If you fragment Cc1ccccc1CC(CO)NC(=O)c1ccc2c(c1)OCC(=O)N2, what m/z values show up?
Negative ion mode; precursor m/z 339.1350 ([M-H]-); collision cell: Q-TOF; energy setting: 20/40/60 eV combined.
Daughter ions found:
mz=163.0483; ab=8 | mz=163.0550; ab=9 | mz=169.0425; ab=6 | mz=188.0538; ab=4 | mz=189.0717; ab=5 | mz=205.0653; ab=3 | mz=305.1040; ab=8 | mz=339.1331; ab=100
CCS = 196.9
